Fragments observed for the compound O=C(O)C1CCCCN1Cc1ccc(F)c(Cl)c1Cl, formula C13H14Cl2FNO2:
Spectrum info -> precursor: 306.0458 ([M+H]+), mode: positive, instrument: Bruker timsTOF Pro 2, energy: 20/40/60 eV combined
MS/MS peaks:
strong (>30%): 306.0464 [C13H15Cl2FNO2+] 176.9676 [C7H4Cl2F+]
medium (5-30%): 141.9984 [C7H4ClF+] 140.9909 [C7H3ClF+] 107.0295 [C7H4F+]
weak (<5%): 260.0414 [C12H13Cl2FN+] 128.0709 [C6H10NO2+] 116.9908
Collision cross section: 160.5
